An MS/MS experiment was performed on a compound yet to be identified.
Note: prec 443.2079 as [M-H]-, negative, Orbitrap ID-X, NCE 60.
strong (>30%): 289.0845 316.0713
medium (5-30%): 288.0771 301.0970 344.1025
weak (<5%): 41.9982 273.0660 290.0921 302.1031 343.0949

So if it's [M-H]-, the molecule itself is 443.2079 + 1.0073 = 444.2152 Da.
5 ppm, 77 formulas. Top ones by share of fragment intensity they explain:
C21H29ClN8O -0.2 ppm, 97%
C23H32ClF3N2O -0.8 ppm, 94%
C18H38ClN2O6P -1.0 ppm, 94%
C26H28N4O3 -2.2 ppm, 98%
C17H30FN8O3P -2.4 ppm, 96%
Result: C26H28N4O3 (-2.2 ppm, RDBE 15). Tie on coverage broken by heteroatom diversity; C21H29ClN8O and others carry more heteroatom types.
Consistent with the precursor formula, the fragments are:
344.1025 C20H14N3O3-, loss of C6H13N
316.0713 C18H10N3O3-, loss of C8H17N
301.0970 C19H13N2O2-, loss of C7H14N2O
288.0771 C17H10N3O2-, loss of C9H17NO
Possible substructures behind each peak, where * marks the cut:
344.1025 *CC(=O)Nc1ccc2c(c1)C(=Cc1c[nH]c3ccc(OC)cc13)C(=O)N2
316.0713 *Oc1ccc2[nH]cc(C=C3C(=O)Nc4ccc(NC(*)=O)cc43)c2c1
288.0771 *Nc1ccc2c(c1)C(=Cc1c[nH]c3ccc(O*)cc13)C(=O)N2
The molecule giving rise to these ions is O(C)c1ccc2[nH]cc(C=C3C(=O)Nc4ccc(NC(=O)CCN5CCCCC5)cc43)c2c1 (C26H28N4O3).
Which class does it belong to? Amino acids, peptides, and analogues
